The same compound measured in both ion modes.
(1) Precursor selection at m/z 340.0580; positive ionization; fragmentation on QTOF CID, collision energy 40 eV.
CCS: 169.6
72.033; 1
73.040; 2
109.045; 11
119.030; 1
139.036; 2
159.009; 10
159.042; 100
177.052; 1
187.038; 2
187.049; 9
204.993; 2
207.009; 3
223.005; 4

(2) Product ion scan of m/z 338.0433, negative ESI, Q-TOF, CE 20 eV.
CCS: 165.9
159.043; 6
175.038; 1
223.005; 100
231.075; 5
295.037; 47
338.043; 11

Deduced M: 339.0507 from 340.0580 as [M+H]+; 339.0506 from 338.0433 as [M-H]-.
FORMULA	C11H12F3N3O4S
FRAGMENTS	from the [M+H]+ precursor, 223.005 C8H6F3O2S+, 159.042 C8H6F3+
SMILES	Cc1cc(C(F)(F)F)ccc1S(=O)(=O)NC(C(N)=O)C(N)=O
